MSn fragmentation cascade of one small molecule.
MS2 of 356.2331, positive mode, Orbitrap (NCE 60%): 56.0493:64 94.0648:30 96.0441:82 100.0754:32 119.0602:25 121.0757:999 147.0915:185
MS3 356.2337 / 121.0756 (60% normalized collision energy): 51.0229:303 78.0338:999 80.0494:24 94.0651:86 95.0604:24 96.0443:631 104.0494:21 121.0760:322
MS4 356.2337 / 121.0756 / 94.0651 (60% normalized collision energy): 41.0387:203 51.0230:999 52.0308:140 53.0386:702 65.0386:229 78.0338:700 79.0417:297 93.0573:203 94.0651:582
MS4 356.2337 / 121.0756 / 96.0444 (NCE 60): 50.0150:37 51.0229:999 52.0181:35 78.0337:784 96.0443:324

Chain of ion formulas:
C21H30N3O2+, minus C14H21NO2 gives C7H9N2+, minus CHN gives C6H8N+
By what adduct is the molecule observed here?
[M+H]+
So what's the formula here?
C21H29N3O2
Structure, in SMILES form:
CCCc1ccc(OCC(O)CN2CCN(c3ccccn3)CC2)cc1
